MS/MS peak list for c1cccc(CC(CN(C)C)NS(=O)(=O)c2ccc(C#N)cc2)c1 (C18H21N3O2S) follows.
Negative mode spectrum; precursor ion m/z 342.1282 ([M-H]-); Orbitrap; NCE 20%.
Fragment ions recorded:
over 30% | 342.128 [C18H20N3O2S-]
5 to 30% | 165.996 [C7H4NO2S-]
up to 5% | 91.055 [C7H7-]	181.007 [C7H5N2O2S-]	186.103	250.065 [C11H12N3O2S-]
